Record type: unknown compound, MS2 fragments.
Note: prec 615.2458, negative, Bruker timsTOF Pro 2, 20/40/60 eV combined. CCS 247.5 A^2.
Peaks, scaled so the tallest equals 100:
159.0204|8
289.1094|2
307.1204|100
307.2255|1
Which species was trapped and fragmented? [2M-H]-. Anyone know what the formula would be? C17H16N4O2. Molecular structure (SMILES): N#Cc1ccc(O)c(NC(=O)c2ccc(N3CCCC3)nc2)c1.
